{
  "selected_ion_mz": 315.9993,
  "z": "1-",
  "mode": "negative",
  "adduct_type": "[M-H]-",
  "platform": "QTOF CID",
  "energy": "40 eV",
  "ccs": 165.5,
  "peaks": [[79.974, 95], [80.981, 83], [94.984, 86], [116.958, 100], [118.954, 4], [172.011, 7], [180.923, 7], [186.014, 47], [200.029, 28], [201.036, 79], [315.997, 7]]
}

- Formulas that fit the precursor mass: C11H12ClN3O2S2 (+2.0 ppm), C13H13Cl2NO2S (+6.8 ppm), C9H3ClF3N7O (+8.2 ppm), C8H12FNO7S2 (+8.4 ppm), C8H3F3N7O2P (+8.8 ppm); 74 CHNOPSFCl formulas within 10 ppm
- MolecularFormula: C11H12ClN3O2S2
- Deduced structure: CN(C)c1ncccc1NS(=O)(=O)c1ccc(Cl)s1
